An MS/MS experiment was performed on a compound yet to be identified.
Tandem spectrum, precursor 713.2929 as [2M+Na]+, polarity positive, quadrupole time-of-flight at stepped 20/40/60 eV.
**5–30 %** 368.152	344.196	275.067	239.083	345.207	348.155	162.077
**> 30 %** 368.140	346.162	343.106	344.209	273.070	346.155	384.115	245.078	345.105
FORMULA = C18H23N3O2S
GROUPS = amide; thioether; benzene ring; indole
SMILES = CC(C)N(C)C(=O)C1CSCN1C(=O)Cc1c[nH]c2ccccc12
